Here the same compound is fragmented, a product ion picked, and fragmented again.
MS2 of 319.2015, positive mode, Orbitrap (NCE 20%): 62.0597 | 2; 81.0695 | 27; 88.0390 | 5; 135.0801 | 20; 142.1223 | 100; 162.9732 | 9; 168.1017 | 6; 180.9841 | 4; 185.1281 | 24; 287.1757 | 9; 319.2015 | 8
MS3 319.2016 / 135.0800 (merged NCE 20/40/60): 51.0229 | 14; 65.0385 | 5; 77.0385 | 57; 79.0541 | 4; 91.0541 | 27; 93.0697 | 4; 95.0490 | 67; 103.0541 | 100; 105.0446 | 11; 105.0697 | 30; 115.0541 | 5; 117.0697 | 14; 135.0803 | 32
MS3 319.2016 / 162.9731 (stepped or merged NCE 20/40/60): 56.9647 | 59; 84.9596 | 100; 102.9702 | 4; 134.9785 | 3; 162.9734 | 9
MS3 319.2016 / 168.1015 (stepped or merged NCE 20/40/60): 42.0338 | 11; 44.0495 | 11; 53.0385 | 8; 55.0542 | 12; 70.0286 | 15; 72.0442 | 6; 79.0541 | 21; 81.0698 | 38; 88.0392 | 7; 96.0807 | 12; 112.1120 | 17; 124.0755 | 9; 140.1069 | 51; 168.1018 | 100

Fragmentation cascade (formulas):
C18H27N2O3+, minus C9H16N2O2 gives C9H11O+
C18H27N2O3+, minus C9H13NO gives C9H14NO2+
Question: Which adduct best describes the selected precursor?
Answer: [M+H]+
Question: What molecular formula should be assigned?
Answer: C18H26N2O3
Question: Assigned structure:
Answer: C1OCCN(C(=O)NC(COC)c2ccccc2)CC12CCC2
